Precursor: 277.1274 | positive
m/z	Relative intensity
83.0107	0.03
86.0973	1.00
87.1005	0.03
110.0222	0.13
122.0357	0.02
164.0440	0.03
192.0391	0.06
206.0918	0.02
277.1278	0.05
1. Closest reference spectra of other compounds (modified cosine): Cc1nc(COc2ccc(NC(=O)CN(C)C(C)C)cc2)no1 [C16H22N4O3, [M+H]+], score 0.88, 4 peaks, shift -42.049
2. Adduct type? [M+H]+
3. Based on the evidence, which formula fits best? C11H15F3N4O
4. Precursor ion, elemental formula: C11H16F3N4O+
5. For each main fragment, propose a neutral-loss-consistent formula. 192.0391 C6H5F3N3O+, 164.0440 C5H5F3N3+, 86.0973 C5H12N+
6. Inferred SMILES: C1CC1N(CC)C(=O)Nc1cnn(CC(F)(F)F)c1
7. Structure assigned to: 3-cyclopropyl-3-ethyl-1-[1-(2,2,2-trifluoroethyl)-1H-pyrazol-4-yl]urea
8. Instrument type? Bruker timsTOF Pro 2
9. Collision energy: stepped 20/40/60 eV
10. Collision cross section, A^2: 159.7
